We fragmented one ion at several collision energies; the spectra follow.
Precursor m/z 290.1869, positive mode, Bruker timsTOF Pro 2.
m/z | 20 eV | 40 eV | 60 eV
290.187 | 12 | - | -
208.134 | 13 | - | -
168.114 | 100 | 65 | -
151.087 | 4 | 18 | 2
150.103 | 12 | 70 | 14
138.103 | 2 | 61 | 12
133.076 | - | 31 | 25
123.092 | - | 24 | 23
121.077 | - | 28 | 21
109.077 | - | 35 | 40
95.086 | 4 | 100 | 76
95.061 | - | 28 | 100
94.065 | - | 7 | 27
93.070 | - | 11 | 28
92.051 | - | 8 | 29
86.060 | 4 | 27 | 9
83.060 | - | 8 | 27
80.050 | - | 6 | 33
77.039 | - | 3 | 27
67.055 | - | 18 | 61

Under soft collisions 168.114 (C8H14N3O+) leads; under hard collisions 95.061 (C5H7N2+) leads.
adduct: [M+H]+
formula: C16H23N3O2
smiles: Cn1cc(C2OCCC2NC(=O)CC2=CCCCC2)cn1
name: 2-(cyclohex-1-en-1-yl)-N-[(2R,3S)-2-(1-methyl-1H-pyrazol-4-yl)oxolan-3-yl]acetamide
